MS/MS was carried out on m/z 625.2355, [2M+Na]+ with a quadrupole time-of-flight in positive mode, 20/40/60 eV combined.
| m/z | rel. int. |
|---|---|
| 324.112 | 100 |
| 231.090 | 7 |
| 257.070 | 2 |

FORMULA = C16H16FN3O2
SMILES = O=C(NC1CCN(Cc2ccc(F)cc2)C1=O)c1ccc[nH]1
